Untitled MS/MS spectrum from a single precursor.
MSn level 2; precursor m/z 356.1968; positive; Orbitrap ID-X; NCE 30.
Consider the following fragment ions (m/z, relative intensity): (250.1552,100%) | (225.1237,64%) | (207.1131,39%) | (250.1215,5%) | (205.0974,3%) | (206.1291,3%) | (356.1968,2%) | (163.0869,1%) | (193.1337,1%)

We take [M+H]+, so the intact neutral weighs 356.1968 - 1.0073 = 355.1895 Da.
5 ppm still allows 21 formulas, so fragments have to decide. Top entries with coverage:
C20H25N3O3 -0.2 ppm, 98%
C10H23F2N9O3 +0.9 ppm, 97%
C17H26FN3O4 -3.4 ppm, 98%
Parsimony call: C20H25N3O3 (-0.2 ppm, RDBE 10) beats C17H26FN3O4, which covers the fragments equally but needs more heteroatom kinds.
Annotated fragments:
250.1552 C13H20N3O2+, loss of C7H6O
207.1131 C11H15N2O2+, loss of C9H11NO
Give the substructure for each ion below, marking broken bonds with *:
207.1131 *C(=O)c1nn(CC)c2c1CC(C)OC2C
This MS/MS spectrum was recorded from CCn1nc(C(=O)N2CCOc3ccccc3C2)c2c1C(C)OC(C)C2, which has the formula C20H25N3O3.
